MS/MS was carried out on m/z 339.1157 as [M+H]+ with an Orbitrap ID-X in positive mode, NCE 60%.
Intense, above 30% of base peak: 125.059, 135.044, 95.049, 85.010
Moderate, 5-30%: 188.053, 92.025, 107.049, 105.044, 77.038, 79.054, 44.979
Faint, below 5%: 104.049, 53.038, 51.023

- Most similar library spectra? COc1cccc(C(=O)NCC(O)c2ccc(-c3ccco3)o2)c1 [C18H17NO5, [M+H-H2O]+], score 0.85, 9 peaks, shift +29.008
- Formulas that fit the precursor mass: C16H22ClF3S (+0.4 ppm), C19H18N2O2S (-1.4 ppm), C14H21F2O5P (-3.1 ppm), C11H17ClF2N6O2 (+4.3 ppm), C10H17F2N6O3P (+4.9 ppm); 40 CHNOPSFCl formulas within 5 ppm
- Which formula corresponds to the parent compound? C19H18N2O2S
- Peak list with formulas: 188.053 C11H10NS+; 135.044 C8H7O2+; 107.049 C7H7O+; 95.049 C6H7O+; 92.025 C6H4O+
- What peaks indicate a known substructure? 135.044 = methylenedioxybenzyl or methoxybenzoyl, 77.038 = phenyl
- What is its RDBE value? 12
- Tentative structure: c1(OC)cccc(C(=O)NCCc2csc(-c3ccccc3)n2)c1
